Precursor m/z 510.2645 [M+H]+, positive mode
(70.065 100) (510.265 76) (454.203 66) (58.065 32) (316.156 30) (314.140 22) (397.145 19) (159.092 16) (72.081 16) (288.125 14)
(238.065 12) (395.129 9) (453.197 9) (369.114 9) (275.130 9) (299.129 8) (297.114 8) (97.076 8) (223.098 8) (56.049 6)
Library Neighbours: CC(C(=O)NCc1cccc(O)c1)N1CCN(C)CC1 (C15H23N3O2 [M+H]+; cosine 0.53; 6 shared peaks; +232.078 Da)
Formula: C26H35N7O2S
Neutral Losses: C4H8 (butene) to 454.203
Class: Diazinanes / Piperazines
Smiles: Cc1cnc(Nc2ccc(N3CCN(C)CC3)cc2)nc1Nc1cccc(S(=O)(=O)NC(C)(C)C)c1
Instrument: Orbitrap ID-X, MSn scans merged into one pseudo-MS2
Collision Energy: stepped or merged NCE 20/40/45/60
